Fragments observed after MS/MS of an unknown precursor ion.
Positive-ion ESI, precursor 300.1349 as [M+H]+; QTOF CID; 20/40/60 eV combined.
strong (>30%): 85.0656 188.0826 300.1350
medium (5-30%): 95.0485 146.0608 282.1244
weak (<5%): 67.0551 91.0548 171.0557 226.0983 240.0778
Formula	C16H17N3O3
Smiles	O=C(Nc1ncc(Oc2ccccc2)cn1)C1CCCCO1
